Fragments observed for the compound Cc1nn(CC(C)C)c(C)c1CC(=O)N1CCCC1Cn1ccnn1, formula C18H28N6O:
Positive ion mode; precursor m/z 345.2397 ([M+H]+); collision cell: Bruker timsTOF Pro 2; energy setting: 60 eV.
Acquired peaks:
BEGIN PEAKS
109.0765: 100 = C6H9N2+
165.1394: 15 = C10H17N2+
137.0717: 5 = C7H9N2O+
82.0661: 5 = C5H8N+
68.0503: 4 = C4H6N+
123.0921: 4 = C7H11N2+
84.0817: 3 = C5H10N+
110.0972: 3 = C7H12N+
END PEAKS
